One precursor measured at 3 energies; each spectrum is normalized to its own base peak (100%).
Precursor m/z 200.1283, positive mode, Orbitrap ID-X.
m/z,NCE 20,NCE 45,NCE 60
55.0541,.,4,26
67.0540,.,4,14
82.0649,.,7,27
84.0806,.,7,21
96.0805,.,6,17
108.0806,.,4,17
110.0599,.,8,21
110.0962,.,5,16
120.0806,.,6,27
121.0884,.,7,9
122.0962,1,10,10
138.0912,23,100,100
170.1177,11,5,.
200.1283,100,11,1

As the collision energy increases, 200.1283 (C10H18NO3+) gives way to 138.0912 (C8H12NO+) as the dominant ion.
Adduct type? [M+H]+
Can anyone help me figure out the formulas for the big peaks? 170.1177 C9H16NO2+; 138.0912 C8H12NO+; 122.0962 C8H12N+; 120.0806 C8H10N+; 110.0962 C7H12N+; 110.0599 C6H8NO+; 108.0806 C7H10N+; 96.0805 C6H10N+
Deduce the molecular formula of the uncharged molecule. C10H17NO3
What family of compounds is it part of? Quinuclidones
Give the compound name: 2-(Hydroxymethyl)-2-(methoxymethyl)-1-azabicyclo(2.2.2)octan-3-one
Enter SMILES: COCC1(CO)C(=O)C2CCN1CC2
